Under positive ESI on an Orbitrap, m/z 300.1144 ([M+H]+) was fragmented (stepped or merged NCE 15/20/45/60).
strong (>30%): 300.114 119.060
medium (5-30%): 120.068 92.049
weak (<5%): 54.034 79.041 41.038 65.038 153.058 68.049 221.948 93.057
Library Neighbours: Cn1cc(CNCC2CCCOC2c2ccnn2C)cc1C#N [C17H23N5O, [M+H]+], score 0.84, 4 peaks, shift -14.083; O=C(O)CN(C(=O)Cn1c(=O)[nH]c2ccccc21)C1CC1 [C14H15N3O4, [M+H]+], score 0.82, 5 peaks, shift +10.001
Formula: C16H14FN3O2
Precursor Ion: C16H15FN3O2+
Fragments: 120.068 C7H8N2+; 119.060 C7H7N2+; 54.034 C3H4N+
Rdbe: 11
Smiles: O=C(c1ccnc(C2CC2)n1)N1CCOc2cccc(F)c21
